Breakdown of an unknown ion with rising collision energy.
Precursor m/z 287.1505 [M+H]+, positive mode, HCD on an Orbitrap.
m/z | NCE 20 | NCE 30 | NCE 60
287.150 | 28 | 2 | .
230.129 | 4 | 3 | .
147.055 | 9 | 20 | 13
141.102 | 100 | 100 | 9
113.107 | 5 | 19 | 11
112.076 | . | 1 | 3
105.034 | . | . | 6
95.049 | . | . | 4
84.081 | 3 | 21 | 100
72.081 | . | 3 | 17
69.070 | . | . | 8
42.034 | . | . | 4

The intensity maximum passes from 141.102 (C7H13N2O+) at low energy to 84.081 (C5H10N+) at high energy.
Fragments	147.055 C8H7N2O+; 141.102 C7H13N2O+; 113.107 C6H13N2+; 84.081 C5H10N+; 72.081 C4H10N+
Formula	C15H18N4O2
Smiles	CC1(C)CNC(=O)C1NCc1nnc(-c2ccccc2)o1
